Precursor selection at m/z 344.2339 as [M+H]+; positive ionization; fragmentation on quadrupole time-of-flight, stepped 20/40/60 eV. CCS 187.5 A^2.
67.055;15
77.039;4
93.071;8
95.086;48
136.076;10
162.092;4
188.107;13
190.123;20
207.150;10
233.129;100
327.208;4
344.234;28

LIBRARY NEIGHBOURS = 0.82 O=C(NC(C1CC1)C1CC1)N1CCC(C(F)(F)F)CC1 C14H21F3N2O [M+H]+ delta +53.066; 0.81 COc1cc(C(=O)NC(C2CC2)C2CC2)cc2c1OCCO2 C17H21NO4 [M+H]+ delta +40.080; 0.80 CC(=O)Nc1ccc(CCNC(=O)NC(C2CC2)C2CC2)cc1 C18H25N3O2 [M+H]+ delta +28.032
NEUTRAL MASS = 343.2260
FORMULA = C20H29N3O2
FRAGMENTS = 233.129 C13H17N2O2+, 190.123 C12H16NO+, 188.107 C12H14NO+, 95.086 C7H11+, 67.055 C5H7+
SMILES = COc1cccc(N2CCC(CNC(=O)NC(C3CC3)C3CC3)C2)c1
